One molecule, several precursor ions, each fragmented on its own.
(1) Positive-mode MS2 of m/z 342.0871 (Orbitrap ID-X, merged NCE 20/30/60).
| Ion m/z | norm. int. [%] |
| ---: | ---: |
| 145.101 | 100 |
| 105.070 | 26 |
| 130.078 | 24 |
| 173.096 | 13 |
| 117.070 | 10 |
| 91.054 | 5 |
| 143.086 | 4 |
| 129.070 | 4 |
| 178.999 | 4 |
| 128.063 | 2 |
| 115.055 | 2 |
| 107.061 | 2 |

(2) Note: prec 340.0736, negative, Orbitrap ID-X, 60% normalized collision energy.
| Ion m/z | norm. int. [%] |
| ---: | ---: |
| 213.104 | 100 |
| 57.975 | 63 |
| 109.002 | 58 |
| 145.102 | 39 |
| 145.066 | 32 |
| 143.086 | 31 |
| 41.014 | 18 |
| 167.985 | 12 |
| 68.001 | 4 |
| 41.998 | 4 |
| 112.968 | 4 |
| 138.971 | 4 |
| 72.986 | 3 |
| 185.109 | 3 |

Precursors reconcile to 341.0798 from 342.0871 as [M+H]+; 341.0809 from 340.0736 as [M-H]-.
{"formula": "C15H14F3N3OS", "fragments": "from the [M-H]- precursor, 167.985 C3HF3N3S-; 145.102 C11H13-; 145.066 C10H9O-; 143.086 C11H11-; 41.998 CNO-", "smiles": "Cc1cc(C)cc(C2(C(=O)Nc3nnc(C(F)(F)F)s3)CC2)c1"}
